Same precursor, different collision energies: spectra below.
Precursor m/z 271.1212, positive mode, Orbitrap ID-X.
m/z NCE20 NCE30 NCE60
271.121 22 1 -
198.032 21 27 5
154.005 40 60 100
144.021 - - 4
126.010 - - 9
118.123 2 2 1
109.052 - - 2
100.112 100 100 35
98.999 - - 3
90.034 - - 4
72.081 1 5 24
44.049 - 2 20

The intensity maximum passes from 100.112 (C6H14N+) at low energy to 154.005 (C7H5ClNO+) at high energy.
Question: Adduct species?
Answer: [M+H]+
Question: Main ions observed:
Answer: 198.032 C9H9ClNO2+; 154.005 C7H5ClNO+; 100.112 C6H14N+; 72.081 C4H10N+; 44.049 C2H6N+
Question: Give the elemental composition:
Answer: C13H19ClN2O2
Question: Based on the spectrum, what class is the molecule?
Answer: Benzenoids > Benzene and substituted derivatives > Benzoic acids and derivatives
Question: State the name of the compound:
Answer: Chloroprocaine
Question: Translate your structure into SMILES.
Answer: CCN(CC)CCOC(=O)c1ccc(N)cc1Cl
